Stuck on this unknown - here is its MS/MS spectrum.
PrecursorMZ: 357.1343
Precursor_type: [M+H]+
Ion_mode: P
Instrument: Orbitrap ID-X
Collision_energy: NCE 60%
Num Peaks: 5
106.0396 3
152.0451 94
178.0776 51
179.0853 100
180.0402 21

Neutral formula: C21H16N4O2
SMILES: O=C(c1ccc2[nH]c(=O)[nH]c2n1)N1Cc2ccccc2-c2ccccc2C1
